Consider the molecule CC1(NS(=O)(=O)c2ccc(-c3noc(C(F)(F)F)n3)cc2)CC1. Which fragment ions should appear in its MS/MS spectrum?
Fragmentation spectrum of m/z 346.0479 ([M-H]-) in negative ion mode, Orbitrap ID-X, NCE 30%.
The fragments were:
41.9981 | 5; 63.9619 | 15; 68.0501 | 6; 68.9953 | 8; 130.0531 | 11; 132.0324 | 10; 133.0403 | 5; 136.9962 | 77; 143.0609 | 64; 144.0687 | 45; 158.0480 | 4; 159.0560 | 7; 170.0718 | 100; 184.0874 | 15; 185.0952 | 46; 220.0179 | 13; 229.0224 | 4; 234.0335 | 6; 276.9894 | 7; 346.0478 | 12
